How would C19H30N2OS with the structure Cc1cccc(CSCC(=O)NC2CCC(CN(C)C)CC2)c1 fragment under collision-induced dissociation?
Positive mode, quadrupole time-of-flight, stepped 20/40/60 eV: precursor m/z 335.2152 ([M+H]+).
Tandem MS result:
m/z;Abund (%)
77.0392;9
79.0547;9
95.0861;6
103.0546;7
105.0704;100
112.1128;3
140.1439;6
229.1375;2
290.1580;6
335.2161;83
